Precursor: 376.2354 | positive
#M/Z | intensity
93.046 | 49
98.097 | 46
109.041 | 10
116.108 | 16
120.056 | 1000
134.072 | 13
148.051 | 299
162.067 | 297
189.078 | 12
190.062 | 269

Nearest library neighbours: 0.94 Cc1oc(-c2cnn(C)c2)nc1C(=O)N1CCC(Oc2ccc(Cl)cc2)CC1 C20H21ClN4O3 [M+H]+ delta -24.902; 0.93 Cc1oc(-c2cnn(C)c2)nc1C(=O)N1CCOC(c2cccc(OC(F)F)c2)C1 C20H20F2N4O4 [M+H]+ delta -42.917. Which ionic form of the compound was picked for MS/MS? [M+H]+. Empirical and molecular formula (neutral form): C19H29N5O3. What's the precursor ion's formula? C19H30N5O3+. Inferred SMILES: Cc1oc(-c2cnn(C)c2)nc1C(=O)NCC(C)(C)N1CC(C)OC(C)C1. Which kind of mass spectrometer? Bruker timsTOF Pro 2. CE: 60 eV. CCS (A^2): 201.2.
